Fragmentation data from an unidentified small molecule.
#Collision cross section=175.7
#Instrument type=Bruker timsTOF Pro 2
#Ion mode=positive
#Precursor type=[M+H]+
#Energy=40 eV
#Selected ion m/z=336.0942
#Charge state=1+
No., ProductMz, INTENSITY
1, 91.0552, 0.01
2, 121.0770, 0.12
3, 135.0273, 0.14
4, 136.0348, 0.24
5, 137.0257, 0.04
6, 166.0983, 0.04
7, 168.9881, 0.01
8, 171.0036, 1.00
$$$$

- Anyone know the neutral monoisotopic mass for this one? 335.0859
- Give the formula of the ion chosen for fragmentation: C16H19ClN3OS+
- Fragment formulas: 171.0036 C8H8ClS+, 166.0983 C8H12N3O+, 136.0348 C8H8S+, 135.0273 C8H7S+
- What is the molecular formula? C16H18ClN3OS
- Structure, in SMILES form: O=C(NC1CCCc2sc(Cl)cc21)C1CCc2[nH]ncc2C1
